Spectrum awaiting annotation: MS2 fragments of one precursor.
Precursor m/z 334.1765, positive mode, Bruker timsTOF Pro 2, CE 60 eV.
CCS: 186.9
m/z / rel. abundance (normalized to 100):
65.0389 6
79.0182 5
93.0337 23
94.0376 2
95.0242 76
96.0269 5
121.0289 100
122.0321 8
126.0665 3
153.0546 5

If [M+H]+ is correct, the neutral compound is 334.1765 - 1.0073 = 333.1692 Da.
formula_candidates=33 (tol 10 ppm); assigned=C17H23N3O4; error=+1.1 ppm; rdbe=8
Fragment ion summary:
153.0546 C8H9O3+, loss of C9H15N3O
121.0289 C7H5O2+, loss of C10H19N3O2
95.0242 C4H3N2O+, loss of C13H21NO3
93.0337 C6H5O+, loss of C11H19N3O3
79.0182 C5H3O+, loss of C12H21N3O3
65.0389 C5H5+, loss of C12H19N3O4
Annotation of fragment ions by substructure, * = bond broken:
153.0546 *Cc1cc(C(=O)OC)c(C)o1
121.0289 *Cc1cc(C(*)=O)c(C)o1
95.0242 *C(=O)c1cnn(*)c1
93.0337 *Cc1cc(*)c(C)o1
The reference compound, COC(=O)c1cc(CN(C)C(=O)c2cnn(C(C)(C)C)c2)oc1C, has the formula C17H23N3O4.
